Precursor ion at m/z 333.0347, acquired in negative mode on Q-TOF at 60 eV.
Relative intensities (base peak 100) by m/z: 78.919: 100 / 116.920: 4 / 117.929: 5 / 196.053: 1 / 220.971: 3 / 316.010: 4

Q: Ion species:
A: [M-H]-
Q: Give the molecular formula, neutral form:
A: C14H15BrN4O
Q: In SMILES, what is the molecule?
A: NC1CCN(C(=O)c2[nH]nc(-c3ccccc3)c2Br)C1
